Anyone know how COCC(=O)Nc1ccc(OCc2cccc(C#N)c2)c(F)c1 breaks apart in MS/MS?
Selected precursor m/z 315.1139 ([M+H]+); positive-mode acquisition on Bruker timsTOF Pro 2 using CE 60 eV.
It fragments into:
116.0500/100
89.0388/75
126.0356/14
111.0482/7
84.0374/5
90.0341/5
98.0408/4
139.0434/3
CCS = 164.6
